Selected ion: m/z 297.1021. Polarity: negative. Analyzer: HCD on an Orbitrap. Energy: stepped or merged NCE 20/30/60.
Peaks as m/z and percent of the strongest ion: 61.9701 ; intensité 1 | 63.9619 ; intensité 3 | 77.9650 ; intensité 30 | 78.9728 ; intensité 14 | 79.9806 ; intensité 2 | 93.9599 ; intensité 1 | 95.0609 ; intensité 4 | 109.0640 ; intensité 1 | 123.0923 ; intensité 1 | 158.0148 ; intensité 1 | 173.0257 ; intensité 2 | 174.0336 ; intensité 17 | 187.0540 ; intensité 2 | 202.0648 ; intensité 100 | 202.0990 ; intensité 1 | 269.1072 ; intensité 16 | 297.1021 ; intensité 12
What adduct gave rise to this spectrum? [M-H]-. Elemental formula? C12H18N4O3S. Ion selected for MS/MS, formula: C12H17N4O3S-. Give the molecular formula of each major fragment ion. 269.1072 C11H17N4O2S-, 202.0648 C7H12N3O2S-, 174.0336 C5H8N3O2S-, 95.0609 C5H7N2-, 78.9728 HNO2S-, 77.9650 NO2S-. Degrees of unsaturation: 6. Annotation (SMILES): n1c(C)c(S(=O)(=O)NCCc2cnoc2)c(C)n1CC.
